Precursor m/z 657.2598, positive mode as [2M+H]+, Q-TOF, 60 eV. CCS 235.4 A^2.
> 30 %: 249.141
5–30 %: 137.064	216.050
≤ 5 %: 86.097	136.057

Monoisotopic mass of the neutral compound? 328.1257. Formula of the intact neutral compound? C15H21FN2O3S. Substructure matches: amide, sulfone, aniline nitrogen, benzene ring, piperidine, aryl fluoride. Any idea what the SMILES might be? CS(=O)(=O)Cc1ccc(NCC(=O)N2CCCCC2)cc1F.
